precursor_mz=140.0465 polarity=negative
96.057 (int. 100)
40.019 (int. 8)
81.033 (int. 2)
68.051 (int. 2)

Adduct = [M-H]-
Formula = C5H7N3O2
Fragments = 96.057 C4H6N3-
Smiles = Cn1ncnc1CC(=O)O
Instrument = Orbitrap ID-X
Collision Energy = 20% (normalized)
